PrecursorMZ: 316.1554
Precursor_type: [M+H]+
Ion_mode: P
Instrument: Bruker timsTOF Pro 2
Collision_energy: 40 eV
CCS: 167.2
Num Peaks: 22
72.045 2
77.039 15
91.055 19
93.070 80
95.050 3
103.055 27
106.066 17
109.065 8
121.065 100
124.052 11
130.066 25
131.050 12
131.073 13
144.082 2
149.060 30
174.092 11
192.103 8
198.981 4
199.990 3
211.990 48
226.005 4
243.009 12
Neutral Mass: 315.1471
Precursor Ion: C18H22NO4+
Fragments: 149.060 C9H9O2+; 121.065 C8H9O+; 93.070 C7H9+
Diagnostic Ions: 91.055 = benzyl/tropylium; 77.039 = phenyl
Formula: C18H21NO4
Rdbe: 9
Groups: carboxylic acid; tertiary amine; benzene ring; morpholine; furan
Smiles: Cc1ccc(C2COCCN2Cc2ccccc2CC(=O)O)o1
